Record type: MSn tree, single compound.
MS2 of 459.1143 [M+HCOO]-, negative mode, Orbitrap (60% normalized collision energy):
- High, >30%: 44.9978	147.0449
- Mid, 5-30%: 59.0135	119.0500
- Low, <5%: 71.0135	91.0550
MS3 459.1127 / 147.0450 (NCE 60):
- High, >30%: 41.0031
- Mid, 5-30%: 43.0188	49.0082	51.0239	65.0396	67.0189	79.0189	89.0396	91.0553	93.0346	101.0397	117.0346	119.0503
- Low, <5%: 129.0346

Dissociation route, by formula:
C19H23O13-, minus C10H16O11 gives C9H7O2-
{"formula": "C18H22O11", "class": "Carbohydrates and carbohydrate conjugates", "name": "Asperuloside", "smiles": "C(C)(=O)OCC1=CC2OC(=O)C3=COC(OC4OC(CO)C(O)C(O)C4O)C1C32", "main_family": "Rubiaceae"}
